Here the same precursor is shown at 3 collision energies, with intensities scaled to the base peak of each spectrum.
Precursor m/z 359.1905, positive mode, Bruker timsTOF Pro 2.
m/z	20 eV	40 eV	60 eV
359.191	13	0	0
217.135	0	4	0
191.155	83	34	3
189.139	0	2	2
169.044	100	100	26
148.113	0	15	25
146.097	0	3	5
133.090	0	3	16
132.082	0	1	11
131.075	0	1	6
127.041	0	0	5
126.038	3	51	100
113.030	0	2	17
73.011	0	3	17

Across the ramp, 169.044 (C7H9N2OS+) is the base peak at the low end and 126.038 (C6H8NS+) at the high end.
Which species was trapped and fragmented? [M+H]+. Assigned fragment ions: 191.155 C12H19N2+, 169.044 C7H9N2OS+, 148.113 C10H14N+, 133.090 C9H11N+, 132.082 C9H10N+, 126.038 C6H8NS+, 113.030 C5H7NS+. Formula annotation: C19H26N4OS. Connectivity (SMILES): c1c(C)ccc(C)c1N1CCN(C(=O)NCCc2ncc(C)s2)CC1.
